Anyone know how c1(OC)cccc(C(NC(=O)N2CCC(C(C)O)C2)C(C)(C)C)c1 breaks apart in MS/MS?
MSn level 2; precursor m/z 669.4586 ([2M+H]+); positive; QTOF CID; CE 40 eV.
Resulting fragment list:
**s, > 30 %** 335.2346 [C19H31N2O3+]
**m, 5–30 %** 116.1075 [C6H14NO+]
**w, ≤ 5 %** 98.0989 159.1142 [C7H15N2O2+] 160.1193 177.1209
